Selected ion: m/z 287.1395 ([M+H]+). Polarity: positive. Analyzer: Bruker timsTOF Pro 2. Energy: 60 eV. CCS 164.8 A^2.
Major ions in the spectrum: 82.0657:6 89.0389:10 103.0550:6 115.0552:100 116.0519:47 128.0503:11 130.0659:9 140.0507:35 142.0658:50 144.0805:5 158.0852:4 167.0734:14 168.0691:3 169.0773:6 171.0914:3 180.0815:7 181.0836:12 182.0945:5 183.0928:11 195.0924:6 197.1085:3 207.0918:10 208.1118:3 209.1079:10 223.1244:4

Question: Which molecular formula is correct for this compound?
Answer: C16H18N2O3
Question: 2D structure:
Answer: CC1(C(=O)O)CCN(c2nc3ccccc3cc2CO)C1
